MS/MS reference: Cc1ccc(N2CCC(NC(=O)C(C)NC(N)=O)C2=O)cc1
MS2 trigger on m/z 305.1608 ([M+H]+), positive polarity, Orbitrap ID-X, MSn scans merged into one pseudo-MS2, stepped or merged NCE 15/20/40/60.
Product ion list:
strong (>30%): 120.081 [C8H10N+] 191.118 [C11H15N2O+]
medium (5-30%): 44.049 [C2H6N+] 65.038 87.055 [C3H7N2O+] 91.054 [C7H7+] 93.070 [C7H9+] 115.050 [C4H7N2O2+] 118.065 [C8H8N+] 174.091 [C11H12NO+] 262.155 [C14H20N3O2+] 288.135 [C15H18N3O3+]
